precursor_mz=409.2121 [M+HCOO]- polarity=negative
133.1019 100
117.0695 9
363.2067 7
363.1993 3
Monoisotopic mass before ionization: 364.2151. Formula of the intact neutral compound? C23H28N2O2. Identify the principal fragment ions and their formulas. 363.2067 C23H27N2O2-, 133.1019 C10H13-, 117.0695 C9H9-. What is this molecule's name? N-(1-benzoylpiperidin-4-yl)-3-methyl-2-phenylbutanamide. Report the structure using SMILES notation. C1CN(C(=O)c2ccccc2)CCC1NC(=O)C(c1ccccc1)C(C)C. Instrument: Bruker timsTOF Pro 2. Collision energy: 40 eV. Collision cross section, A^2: 206.2.
